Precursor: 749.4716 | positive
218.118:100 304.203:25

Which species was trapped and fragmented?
[2M+H]+
Which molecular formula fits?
C20H30N4O3
Functional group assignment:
amide, urea, benzene ring, piperazine
SMILES:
CCNC(=O)N1CCN(C(=O)c2ccc(CNC(=O)C(C)(C)C)cc2)CC1
Instrument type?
Bruker timsTOF Pro 2
Which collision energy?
60 eV
Collision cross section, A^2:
267.8
